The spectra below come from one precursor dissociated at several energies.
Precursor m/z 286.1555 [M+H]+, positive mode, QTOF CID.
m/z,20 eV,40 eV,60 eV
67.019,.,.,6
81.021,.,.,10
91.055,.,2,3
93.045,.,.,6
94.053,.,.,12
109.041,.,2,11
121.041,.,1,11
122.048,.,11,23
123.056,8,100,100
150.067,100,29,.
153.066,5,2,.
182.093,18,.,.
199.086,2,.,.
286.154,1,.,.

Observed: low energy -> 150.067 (C7H8N3O+) base peak; high energy -> 123.056 (C6H7N2O+) base peak.
- Which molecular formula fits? C16H19N3O2
- Deduced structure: COCc1nn(C)cc1C(=O)N1CCC1c1ccccc1
- Which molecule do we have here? 3-(methoxymethyl)-1-methyl-4-(2-phenylazetidine-1-carbonyl)-1H-pyrazole
